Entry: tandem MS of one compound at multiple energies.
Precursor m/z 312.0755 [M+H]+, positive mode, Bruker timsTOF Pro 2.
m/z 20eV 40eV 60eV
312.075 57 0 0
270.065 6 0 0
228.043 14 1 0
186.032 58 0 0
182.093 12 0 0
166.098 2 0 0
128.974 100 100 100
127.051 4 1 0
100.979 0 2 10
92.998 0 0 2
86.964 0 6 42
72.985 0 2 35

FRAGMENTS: 228.043 C10H11ClNO3+, 186.032 C8H9ClNO2+, 182.093 C8H12N3O2+, 128.974 C5H2ClO2+, 100.979 C4H2ClO+, 72.985 C3H2Cl+
FORMULA: C13H14ClN3O4
SMILES: Cc1nnc(C2CN(C(=O)c3ccoc3Cl)CC(C)O2)o1
